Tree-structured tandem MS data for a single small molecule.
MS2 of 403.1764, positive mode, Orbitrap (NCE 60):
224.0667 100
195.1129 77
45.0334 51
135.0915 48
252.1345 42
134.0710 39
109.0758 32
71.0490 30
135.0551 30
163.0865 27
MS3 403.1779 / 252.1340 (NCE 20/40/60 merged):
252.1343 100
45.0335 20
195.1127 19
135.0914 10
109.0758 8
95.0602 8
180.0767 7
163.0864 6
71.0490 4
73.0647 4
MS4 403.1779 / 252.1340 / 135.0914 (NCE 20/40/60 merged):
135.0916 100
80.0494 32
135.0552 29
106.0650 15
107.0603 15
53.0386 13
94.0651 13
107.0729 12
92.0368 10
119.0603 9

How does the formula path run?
C20H24FN4O4+, minus C8H6FNO gives C12H18N3O3+
Precursor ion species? [M+H]+. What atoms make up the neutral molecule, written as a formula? C20H23FN4O4. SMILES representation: COCCCn1c(C(=O)Nc2ccc(C)c(F)c2)cc2c(=O)n(C)c(=O)n(C)c21.
